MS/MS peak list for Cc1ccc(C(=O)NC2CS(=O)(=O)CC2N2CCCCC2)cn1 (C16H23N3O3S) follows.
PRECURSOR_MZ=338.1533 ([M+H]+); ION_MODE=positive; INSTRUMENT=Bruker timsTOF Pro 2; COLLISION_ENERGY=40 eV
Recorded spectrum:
86.097|24.5  92.050|28.3  119.061|55.7  120.045|100.0  138.128|9.4  253.065|83.8
